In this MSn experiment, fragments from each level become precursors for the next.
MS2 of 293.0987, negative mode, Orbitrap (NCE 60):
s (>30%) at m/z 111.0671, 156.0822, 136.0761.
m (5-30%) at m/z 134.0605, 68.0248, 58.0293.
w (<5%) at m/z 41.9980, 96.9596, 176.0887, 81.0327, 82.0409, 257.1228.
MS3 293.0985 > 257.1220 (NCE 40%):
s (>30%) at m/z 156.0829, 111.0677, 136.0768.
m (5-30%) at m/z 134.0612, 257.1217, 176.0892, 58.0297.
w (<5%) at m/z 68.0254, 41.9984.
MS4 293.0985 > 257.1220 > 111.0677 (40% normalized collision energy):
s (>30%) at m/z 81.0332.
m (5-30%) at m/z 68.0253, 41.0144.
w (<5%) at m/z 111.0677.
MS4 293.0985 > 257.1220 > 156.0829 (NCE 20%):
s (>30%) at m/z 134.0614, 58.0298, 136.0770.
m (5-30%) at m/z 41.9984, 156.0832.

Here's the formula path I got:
C11H16ClF2N4O- -(ClH)-> C11H15F2N4O- -(C7H8F2O)-> C4H7N4-
C11H16ClF2N4O- -(ClH)-> C11H15F2N4O- -(C3H4FN3)-> C8H11FNO-
1. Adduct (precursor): [M+Cl]-
2. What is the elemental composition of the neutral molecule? C11H16F2N4O
3. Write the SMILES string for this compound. CN(Cc1ncn[nH]1)C(=O)C1CCC(F)(F)CC1
